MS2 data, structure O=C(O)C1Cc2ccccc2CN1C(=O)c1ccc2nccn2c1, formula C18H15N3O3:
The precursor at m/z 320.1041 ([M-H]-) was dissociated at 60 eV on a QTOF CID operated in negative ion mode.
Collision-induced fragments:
+++, > 30 %: 117.0449 [C7H5N2-] 166.0655 256.0885 [C17H10N3-] | ++, 5–30 %: 91.0294 93.0452 105.0453 115.0545 [C9H7-] 133.0402 142.0657 [C10H8N-] 168.0811 194.0611 215.0608 217.0755 232.0878 [C15H10N3-] 235.0869 [C15H11N2O-] 259.0877 [C17H11N2O-]
CCS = 188.9
